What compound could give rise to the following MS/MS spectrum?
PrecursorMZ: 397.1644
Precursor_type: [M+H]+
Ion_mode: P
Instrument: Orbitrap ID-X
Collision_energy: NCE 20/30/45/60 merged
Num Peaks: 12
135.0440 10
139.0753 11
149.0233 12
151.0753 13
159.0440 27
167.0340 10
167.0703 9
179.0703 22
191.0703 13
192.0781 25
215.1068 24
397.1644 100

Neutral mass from [M+H]+: 397.1644 - 1.0073 = 396.1571 Da.
Formula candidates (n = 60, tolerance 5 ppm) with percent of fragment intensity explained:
C21H26F2O3S +0.1 ppm, 100%
C23H24O6 -0.4 ppm, 100%
C18H25ClN4O4 +1.7 ppm, 100%
C16H24N6O4S -2.1 ppm, 100%
Coverage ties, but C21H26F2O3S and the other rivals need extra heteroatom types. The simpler C23H24O6 is right (-0.4 ppm; RDBE 12).
Explaining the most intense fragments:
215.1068 C14H15O2+, loss of C9H10O4
192.0781 C11H12O3+, loss of C12H13O3
191.0703 C11H11O3+, loss of C12H14O3
179.0703 C10H11O3+, loss of C13H14O3
159.0440 C10H7O2+, loss of C13H18O4
151.0753 C9H11O2+, loss of C14H14O4
149.0233 C8H5O3+, loss of C15H20O3
Cleavage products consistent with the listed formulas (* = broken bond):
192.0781 *C1COc2cc(OC)c(OC)cc2C1*
191.0703 *C1COc2cc(OC)c(OC)cc2C1*
149.0233 *Oc1cc(OC)c(OC)cc1*
What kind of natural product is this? Shikimates and Phenylpropanoids > Isoflavonoids > Rotenoids
This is Dihydrorotenone (C23H24O6): COc1cc2c(cc1OC)C1C(=O)c3ccc4c(c3OC1CO2)CC(C(C)C)O4
